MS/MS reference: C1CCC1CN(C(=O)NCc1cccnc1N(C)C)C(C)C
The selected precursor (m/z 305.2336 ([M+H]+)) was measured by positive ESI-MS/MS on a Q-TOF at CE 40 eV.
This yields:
weak (up to 5%): 108.082
medium (5 to 30%): 92.051, 123.092, 178.098
strong (over 30%): 135.092
